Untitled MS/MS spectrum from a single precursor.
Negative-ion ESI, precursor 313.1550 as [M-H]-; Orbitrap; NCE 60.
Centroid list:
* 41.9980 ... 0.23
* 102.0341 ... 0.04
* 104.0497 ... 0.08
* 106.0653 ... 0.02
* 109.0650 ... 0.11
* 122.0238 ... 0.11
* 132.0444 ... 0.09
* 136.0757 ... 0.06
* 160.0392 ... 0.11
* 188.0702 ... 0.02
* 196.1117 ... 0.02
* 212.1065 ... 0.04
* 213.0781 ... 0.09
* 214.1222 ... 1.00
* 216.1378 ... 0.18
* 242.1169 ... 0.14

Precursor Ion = C18H21N2O3-
Diagnostic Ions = 41.9980 = cyanate
Formula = C18H22N2O3
Groups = carboxylic acid, amide, nitrile, benzene ring
Smiles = N#CCCN(Cc1ccccc1)C(=O)C1CCCCC1C(=O)O
